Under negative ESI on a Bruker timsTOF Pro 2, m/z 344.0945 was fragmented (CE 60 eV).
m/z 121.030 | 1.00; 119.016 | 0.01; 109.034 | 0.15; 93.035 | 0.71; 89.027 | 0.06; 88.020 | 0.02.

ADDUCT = [M-H]-
FORMULA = C18H16FNO5
RDBE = 11
NAME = methyl 5-[2-(2,3-dihydro-1,4-benzodioxin-6-yl)acetamido]-2-fluorobenzoate
SMILES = COC(=O)c1cc(NC(=O)Cc2ccc3c(c2)OCCO3)ccc1F
